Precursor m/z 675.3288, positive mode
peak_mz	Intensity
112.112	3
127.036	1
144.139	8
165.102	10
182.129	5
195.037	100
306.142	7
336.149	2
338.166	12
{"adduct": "[2M+H]+", "formula": "C17H21F2N3O2", "fragments": "144.139 C8H18NO+", "smiles": "COC1CCN(C(=O)c2ccc3[nH]c(C(F)F)nc3c2)CC1(C)C", "instrument": "Bruker timsTOF Pro 2", "collision_energy": "60 eV", "ccs": "259.7"}
